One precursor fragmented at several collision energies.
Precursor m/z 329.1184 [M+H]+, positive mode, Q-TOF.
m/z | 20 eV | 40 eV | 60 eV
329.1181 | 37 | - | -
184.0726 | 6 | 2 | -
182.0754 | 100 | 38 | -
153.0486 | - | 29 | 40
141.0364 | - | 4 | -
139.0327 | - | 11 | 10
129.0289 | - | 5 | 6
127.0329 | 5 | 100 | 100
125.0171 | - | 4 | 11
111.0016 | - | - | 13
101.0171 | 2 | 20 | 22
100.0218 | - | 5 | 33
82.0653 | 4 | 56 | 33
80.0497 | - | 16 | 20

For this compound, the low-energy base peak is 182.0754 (C8H12N3S+) and the high-energy base peak is 127.0329 (C5H7N2S+).
1. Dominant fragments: 182.0754 C8H12N3S+; 153.0486 C7H9N2S+; 139.0327 C6H7N2S+; 127.0329 C5H7N2S+; 125.0171 C5H5N2S+; 111.0016 C4H3N2S+; 101.0171 C3H5N2S+; 82.0653 C5H8N+
2. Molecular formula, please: C15H16N6OS
3. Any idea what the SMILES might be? c1cncc(-c2noc(CN3CCN(c4nccs4)CC3)n2)c1
